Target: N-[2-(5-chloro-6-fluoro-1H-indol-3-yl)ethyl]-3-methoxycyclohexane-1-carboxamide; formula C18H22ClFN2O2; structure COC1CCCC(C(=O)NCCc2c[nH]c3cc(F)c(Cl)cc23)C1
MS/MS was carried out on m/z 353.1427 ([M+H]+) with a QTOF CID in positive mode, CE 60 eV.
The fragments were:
77.039/4% "C6H5+"; 79.055/19% "C6H7+"; 81.070/43% "C6H9+"; 133.045/3% "C9H6F+"; 135.049/4% "C8H6FN+"; 160.056/4% "C10H7FN+"; 161.064/100% "C10H8FN+"; 196.033/17% "C10H8ClFN+"
Ion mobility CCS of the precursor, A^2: 179.2
